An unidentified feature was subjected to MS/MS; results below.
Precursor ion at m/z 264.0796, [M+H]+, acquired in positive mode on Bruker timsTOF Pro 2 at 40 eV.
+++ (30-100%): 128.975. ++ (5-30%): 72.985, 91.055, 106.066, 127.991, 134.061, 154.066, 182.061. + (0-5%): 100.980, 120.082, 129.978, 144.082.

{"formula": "C14H14ClNO2", "smiles": "CCN(C(=O)c1ccc(Cl)o1)c1ccccc1C"}
